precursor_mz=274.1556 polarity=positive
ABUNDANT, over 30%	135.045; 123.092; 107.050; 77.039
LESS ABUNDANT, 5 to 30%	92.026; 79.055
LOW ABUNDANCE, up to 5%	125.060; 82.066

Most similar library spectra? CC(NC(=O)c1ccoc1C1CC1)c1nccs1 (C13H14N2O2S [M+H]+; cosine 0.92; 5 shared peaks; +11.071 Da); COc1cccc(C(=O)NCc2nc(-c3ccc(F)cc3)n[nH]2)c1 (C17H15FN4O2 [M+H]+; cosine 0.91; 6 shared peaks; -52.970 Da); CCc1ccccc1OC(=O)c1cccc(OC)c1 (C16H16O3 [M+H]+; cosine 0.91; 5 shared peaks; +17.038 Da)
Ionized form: [M+H]+
Exact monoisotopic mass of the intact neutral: 273.1477
Which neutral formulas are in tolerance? C15H19N3O2 (+2.2 ppm), C13H24NO3P (-3.9 ppm), C12H23ClF3N (+4.4 ppm), C9H21F2N3O4 (-6.2 ppm), C10H19F4N3O (+7.0 ppm); 12 CHNOPSFCl formulas within 10 ppm
Which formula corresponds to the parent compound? C15H19N3O2
Can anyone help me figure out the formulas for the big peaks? 135.045 C8H7O2+; 123.092 C7H11N2+; 107.050 C7H7O+; 79.055 C6H7+; 77.039 C6H5+
Signature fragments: 135.045 = methylenedioxybenzyl or methoxybenzoyl, 77.039 = phenyl
Moieties: amide, methoxy, benzene ring, pyrazole
Can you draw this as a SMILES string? COc1cccc(C(=O)NCCc2cc(C)n(C)n2)c1
Instrument: Bruker timsTOF Pro 2
Collision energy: 40 eV
CCS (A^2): 167.4
